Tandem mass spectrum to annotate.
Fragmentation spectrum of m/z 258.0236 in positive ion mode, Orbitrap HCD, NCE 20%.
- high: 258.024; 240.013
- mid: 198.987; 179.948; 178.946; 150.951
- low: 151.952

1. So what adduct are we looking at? [M+H]+
2. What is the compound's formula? C9H12BrN3O
3. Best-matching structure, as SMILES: CNC(=O)c1nc(C(C)C)ncc1Br
